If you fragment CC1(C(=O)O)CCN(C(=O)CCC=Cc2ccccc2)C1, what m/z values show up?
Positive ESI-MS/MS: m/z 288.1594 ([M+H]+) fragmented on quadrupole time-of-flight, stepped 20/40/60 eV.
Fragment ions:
288.160:100[C17H22NO3+] 130.087:63[C6H12NO2+] 117.070:59[C9H9+] 84.081:51[C5H10N+] 115.055:41[C9H7+] 91.055:38[C7H7+] 112.076:21[C6H10NO+] 128.071:8[C6H10NO2+]
Collision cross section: 172.6
